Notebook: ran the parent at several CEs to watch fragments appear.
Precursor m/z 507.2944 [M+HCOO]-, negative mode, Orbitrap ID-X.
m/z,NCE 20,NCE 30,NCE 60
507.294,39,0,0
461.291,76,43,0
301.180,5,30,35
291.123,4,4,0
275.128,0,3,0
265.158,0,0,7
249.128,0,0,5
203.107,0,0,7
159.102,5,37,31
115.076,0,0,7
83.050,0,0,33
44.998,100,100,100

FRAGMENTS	461.291 C27H41O6-, 301.180 C19H25O3-, 159.102 C8H15O3-, 83.050 C5H7O-
FORMULA	C27H42O6
CLASS	Steroids and steroid derivatives
NP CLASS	Terpenoids > Steroids > Ecdysteroids
SMILES	CC(C)(O)CCC(O)C(C)(O)C1CC=C2C3=C(CCC21C)C1(C)CC(O)C(O)CC1C(=O)C3
NAME	Podecdysone B
